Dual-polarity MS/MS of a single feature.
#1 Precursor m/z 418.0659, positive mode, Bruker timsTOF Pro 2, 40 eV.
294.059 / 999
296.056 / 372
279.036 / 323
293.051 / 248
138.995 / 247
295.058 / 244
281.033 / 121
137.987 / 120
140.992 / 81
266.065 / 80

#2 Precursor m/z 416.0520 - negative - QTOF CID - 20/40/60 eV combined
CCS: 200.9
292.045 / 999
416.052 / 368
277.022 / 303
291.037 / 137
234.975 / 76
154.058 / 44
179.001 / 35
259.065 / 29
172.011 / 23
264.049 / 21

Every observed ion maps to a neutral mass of 417.0586 from 418.0659 as [M+H]+; 417.0593 from 416.0520 as [M-H]-.
formula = C16H20ClN3O4S2
fragments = from the [M-H]- precursor, 291.037 C14H12ClN2OS-; 277.022 C13H10ClN2OS-; 234.975 C10H4ClN2OS-
smiles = CON(C)S(=O)(=O)c1cc(C(=O)Nc2nc(C(C)(C)C)cs2)ccc1Cl
